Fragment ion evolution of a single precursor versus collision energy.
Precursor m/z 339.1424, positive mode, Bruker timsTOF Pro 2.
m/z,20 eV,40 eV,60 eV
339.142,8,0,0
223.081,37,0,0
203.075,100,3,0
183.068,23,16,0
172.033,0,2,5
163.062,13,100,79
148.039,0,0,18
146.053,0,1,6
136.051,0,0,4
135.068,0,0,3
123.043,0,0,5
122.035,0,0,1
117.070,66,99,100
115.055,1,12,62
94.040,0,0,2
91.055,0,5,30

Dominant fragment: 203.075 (C7H9F2N4O+) at low energy, 117.070 (C9H9+) at high energy.
Precursor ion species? [M+H]+
Top-ranked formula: C16H17F3N4O
Which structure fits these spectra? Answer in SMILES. CN(C(=O)Nc1cn(C)nc1C(F)(F)F)C1CCc2ccccc21
